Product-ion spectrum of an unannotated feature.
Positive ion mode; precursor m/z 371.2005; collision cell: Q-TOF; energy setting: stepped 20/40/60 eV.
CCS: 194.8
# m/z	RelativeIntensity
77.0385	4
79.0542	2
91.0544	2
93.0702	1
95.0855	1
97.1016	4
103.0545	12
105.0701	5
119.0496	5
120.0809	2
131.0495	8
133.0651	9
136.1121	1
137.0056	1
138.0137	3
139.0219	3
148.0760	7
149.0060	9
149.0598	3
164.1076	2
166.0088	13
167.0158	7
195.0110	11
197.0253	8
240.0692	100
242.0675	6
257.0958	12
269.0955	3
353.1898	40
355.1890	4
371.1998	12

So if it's [M+H]+, the molecule itself is 371.2005 - 1.0073 = 370.1932 Da.
The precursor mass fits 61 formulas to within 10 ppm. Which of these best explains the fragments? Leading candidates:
C16H24F2N6O2 +0.9 ppm, 76%
C18H30N2O4S +1.6 ppm, 91%
C19H23FN6O +4.0 ppm, 76%
The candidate C18H30N2O4S wins on explained fragment intensity; error +1.6 ppm, RDBE 5.
Fragments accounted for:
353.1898 C18H29N2O3S+, loss of water (H2O)
257.0958 C11H17N2O3S+, loss of C7H14O
240.0692 C11H14NO3S+, loss of C7H17NO
195.0110 C9H7O3S+, loss of C9H24N2O
166.0088 C8H6O2S+, loss of C10H25N2O2
133.0651 C9H9O+, loss of C9H22N2O3S
103.0545 C8H7+, loss of C10H24N2O4S
Matched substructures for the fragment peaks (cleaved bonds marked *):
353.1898 *C(C)C(C)(CC)CNC(=O)c1cc(C)c(C)c(S(=O)(=O)N(C)C)c1
257.0958 *NC(=O)c1cc(C)c(C)c(S(=O)(=O)N(C)C)c1
240.0692 *C(=O)c1cc(C)c(C)c(S(=O)(=O)N(C)C)c1
195.0110 *C(=O)c1cc(C)c(C)c(S(*)(=O)=O)c1
The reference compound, CCC(C)(CNC(=O)c1cc(C)c(C)c(S(=O)(=O)N(C)C)c1)C(C)O, has the formula C18H30N2O4S.
